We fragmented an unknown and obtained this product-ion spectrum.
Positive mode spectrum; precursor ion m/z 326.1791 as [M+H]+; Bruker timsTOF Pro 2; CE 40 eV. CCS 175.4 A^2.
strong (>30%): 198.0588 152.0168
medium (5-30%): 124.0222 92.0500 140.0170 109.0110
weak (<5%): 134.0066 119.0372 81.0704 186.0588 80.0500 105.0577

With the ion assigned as [M+H]+, the free molecule has mass 326.1791 - 1.0073 = 325.1718.
Within 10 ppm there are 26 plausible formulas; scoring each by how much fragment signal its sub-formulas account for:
C15H21F2N5O +1.3 ppm, 64%
C17H27NO3S +2.0 ppm, 100%
C12H28ClN5OS +4.7 ppm, 54%
C18H20FN5 +4.8 ppm, 62%
C13H29ClN3O2P +9.9 ppm, 55%
Flag: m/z 124.0222 has no C15H21F2N5O-derived formula; C17H27NO3S gives C6H6NS+.
Most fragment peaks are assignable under C17H27NO3S, so it is kept (+2.0 ppm, RDBE 5).
Major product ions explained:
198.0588 C9H12NO2S+, loss of C8H16O
152.0168 C7H6NOS+, loss of C10H22O2
140.0170 C6H6NOS+, loss of C11H22O2
134.0066 C7H4NS+, loss of C10H24O3
124.0222 C6H6NS+, loss of C11H22O3
109.0110 C6H5S+, loss of C11H23NO3
92.0500 C6H6N+, loss of C11H22O3S
The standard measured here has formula C17H27NO3S and structure CCS(=O)(=O)c1ccccc1NCC1CCOC1C(C)(C)C.
